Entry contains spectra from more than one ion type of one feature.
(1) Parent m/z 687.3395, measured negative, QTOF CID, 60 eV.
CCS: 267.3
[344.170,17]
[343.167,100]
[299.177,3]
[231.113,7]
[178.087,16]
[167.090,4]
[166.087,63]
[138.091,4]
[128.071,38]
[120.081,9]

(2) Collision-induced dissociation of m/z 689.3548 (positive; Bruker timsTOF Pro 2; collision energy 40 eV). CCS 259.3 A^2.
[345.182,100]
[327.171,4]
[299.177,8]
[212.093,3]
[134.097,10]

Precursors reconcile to 344.1734 from 687.3395 as [2M-H]-, 344.1738 from 689.3548 as [2M+H]+.
Q: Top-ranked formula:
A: C19H24N2O4
Q: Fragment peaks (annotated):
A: from the [2M-H]- precursor, 343.167 C19H23N2O4-, 178.087 C10H12NO2-, 166.087 C9H12NO2-, 128.071 C6H10NO2-, 120.081 C8H10N-
Q: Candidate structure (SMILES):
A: Cc1cccc(N2CC(C(=O)NC3(C(=O)O)CCCC3)CC2=O)c1C
